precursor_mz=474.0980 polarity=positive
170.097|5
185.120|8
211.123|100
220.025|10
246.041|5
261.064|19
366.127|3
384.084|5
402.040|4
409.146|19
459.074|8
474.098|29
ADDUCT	[M+H]+
FORMULA	C22H23N3O3S3
PRECURSOR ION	C22H24N3O3S3+
FRAGMENTS	459.074 C21H21N3O3S3+, 402.040 C18H16N3O2S3+, 246.041 C13H12NS2+
SMILES	O=S(=O)(NC(C)=O)c1ccc(N=c2ssc3c2-c2cc(C)ccc2N(C)C3(C)C)cc1
INSTRUMENT	Orbitrap ID-X
COLLISION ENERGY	stepped or merged NCE 20/30/60
